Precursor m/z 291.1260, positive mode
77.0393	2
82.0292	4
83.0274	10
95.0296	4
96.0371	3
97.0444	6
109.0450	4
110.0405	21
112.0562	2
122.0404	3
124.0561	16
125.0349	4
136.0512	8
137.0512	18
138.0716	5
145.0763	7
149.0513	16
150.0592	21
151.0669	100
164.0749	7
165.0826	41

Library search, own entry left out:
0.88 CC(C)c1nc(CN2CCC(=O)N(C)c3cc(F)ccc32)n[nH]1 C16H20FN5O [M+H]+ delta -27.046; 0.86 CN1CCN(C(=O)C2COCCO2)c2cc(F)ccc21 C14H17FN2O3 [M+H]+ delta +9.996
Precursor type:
[M+H]+
Which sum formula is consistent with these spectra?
C14H15FN4O2
Q: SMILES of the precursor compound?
Cc1nnc(CC(=O)N2CCN(C)c3cc(F)ccc32)o1
Which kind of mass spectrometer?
Bruker timsTOF Pro 2
CE:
60 eV
CCS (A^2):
160.7
